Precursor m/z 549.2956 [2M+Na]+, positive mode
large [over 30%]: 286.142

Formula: C15H21NO3
Precursor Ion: C30H42N2NaO6+
Rdbe: 6
Instrument: Bruker timsTOF Pro 2
Collision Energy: stepped 20/40/60 eV
Ccs: 233.6
